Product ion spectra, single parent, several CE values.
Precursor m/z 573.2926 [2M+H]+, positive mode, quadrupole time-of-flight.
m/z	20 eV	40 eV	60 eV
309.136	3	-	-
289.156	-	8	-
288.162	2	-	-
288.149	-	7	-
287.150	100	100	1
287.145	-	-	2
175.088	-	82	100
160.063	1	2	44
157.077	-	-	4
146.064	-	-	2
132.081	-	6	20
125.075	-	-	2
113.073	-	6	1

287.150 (C15H19N4O2+) dominates at low energy and 175.088 (C10H11N2O+) at high energy.
Q: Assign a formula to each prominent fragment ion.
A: 287.150 C15H19N4O2+; 175.088 C10H11N2O+; 132.081 C9H10N+
Q: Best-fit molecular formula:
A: C15H18N4O2
Q: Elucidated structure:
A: CC(C)c1noc(CNc2cccc3c2CCNC3=O)n1
